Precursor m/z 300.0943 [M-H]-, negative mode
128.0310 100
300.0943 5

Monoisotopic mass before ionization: 301.1027. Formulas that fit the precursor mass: C10H23NO5S2 (-0.6 ppm), C10H15N5O6 (-2.2 ppm), C11H16FN5O2S (+2.3 ppm), C16H13F2N3O (-3.6 ppm); 18 CHNOPSFCl formulas within 5 ppm. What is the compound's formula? C16H13F2N3O. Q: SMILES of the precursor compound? Cn1cc(NC(=O)Nc2ccc(F)c(F)c2)c2ccccc21. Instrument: Orbitrap ID-X. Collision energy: 15% (normalized).
